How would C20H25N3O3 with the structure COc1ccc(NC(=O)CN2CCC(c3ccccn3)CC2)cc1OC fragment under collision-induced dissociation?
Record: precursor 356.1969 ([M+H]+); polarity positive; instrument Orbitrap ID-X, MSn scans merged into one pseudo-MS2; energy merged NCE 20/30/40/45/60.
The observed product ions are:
```
productMz=175.1231; i=100; label=C11H15N2+
productMz=132.0806; i=56; label=C9H10N+
productMz=117.0572; i=33; label=C8H7N+
productMz=70.0650; i=24; label=C4H8N+
productMz=96.0807; i=21; label=C6H10N+
productMz=356.1971; i=21; label=C20H26N3O3+
productMz=146.0963; i=15; label=C10H12N+
productMz=144.0807; i=12; label=C10H10N+
productMz=89.0386; i=8; label=C7H5+
productMz=118.0650; i=7; label=C8H8N+
productMz=42.0338; i=7; label=C2H4N+
productMz=90.0463; i=6; label=C7H6+
```
